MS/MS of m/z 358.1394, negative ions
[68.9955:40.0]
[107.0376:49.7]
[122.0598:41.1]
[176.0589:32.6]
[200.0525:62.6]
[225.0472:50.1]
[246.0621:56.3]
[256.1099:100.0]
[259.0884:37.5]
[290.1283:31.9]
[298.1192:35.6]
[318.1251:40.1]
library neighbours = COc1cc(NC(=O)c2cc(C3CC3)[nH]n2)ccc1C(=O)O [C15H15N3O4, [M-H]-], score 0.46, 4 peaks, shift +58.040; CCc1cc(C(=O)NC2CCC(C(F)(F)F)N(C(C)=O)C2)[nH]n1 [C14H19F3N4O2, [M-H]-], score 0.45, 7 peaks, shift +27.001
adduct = [M-H]-
neutral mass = 359.1457
candidate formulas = C16H20F3N3O3 (+2.8 ppm), C10H22FN5O8 (+4.0 ppm), C18H27ClFNOS (-5.3 ppm), C12H27Cl2N5O3 (-6.7 ppm), C24H22ClN (+7.2 ppm); 70 CHNOPSFCl formulas within 10 ppm
formula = C16H20F3N3O3
smiles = COc1cc(C(=O)N2CC(NC(C)=O)CCC2C(F)(F)F)cc(C)n1
instrument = Bruker timsTOF Pro 2
collision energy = 40 eV
ccs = 178.5
